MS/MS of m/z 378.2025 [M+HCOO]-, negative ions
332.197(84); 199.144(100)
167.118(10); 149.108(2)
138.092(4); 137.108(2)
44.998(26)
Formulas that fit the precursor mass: C13H27F4N3O2 (+1.1 ppm), C11H24FN9O2 (+1.8 ppm), C18H27N3O3 (-2.8 ppm), C16H26F3N3O (+4.5 ppm); 9 CHNOPSFCl formulas within 5 ppm. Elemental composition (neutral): C18H27N3O3. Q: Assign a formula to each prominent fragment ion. 332.197 C18H26N3O3-, 199.144 C10H19N2O2-, 167.118 C9H15N2O-. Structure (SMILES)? O=C(Nc1cccc(C)c1)N1CCCC(C(=O)NC(C)COC)C1. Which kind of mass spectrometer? Orbitrap ID-X. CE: merged NCE 15/20/60.
